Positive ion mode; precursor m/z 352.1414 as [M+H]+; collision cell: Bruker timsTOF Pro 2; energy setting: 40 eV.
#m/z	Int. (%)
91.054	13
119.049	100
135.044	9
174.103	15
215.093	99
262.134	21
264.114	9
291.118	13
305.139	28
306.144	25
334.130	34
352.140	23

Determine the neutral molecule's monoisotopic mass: 351.1331
What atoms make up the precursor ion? C18H18N5O3+
Assign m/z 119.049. C8H7O+
What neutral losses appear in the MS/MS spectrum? H2O (water) to 334.130
Assigned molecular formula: C18H17N5O3
Proposed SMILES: Cc1cc(C)n(-c2ccc(NC(=O)c3cccc([N+](=O)[O-])c3C)cn2)n1
